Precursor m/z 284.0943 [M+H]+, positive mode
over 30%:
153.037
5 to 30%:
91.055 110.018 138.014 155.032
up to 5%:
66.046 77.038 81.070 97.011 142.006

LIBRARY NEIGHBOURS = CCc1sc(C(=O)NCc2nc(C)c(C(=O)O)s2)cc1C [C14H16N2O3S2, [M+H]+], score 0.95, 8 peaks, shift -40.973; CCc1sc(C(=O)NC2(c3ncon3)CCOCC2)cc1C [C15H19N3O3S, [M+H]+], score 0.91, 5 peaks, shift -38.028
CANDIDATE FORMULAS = C13H17NO4S (-2.8 ppm), C10H18FNO5S (-6.9 ppm), C9H16F2N3O3P (-9.6 ppm); 29 CHNOPSFCl formulas within 10 ppm
FORMULA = C13H17NO4S
FRAGMENTS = 153.037 C8H9OS+, 138.014 C7H6OS+, 110.018 C6H6S+
SMILES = CCc1sc(C(=O)N2CCOCC2C(=O)O)cc1C
INSTRUMENT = Bruker timsTOF Pro 2
COLLISION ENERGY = 20/40/60 eV combined
CCS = 163.5
